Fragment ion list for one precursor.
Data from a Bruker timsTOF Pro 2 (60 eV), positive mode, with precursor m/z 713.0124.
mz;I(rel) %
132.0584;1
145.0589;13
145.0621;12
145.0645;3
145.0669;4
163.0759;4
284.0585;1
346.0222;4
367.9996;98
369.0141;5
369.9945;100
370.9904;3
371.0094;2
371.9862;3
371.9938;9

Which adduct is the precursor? [2M+Na]+
Annotate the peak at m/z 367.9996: C13H13Cl2N3NaO2S+
State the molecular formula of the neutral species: C13H13Cl2N3O2S
Annotated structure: O=S(=O)(Cc1nc(C2CC2)n[nH]1)Cc1c(Cl)cccc1Cl
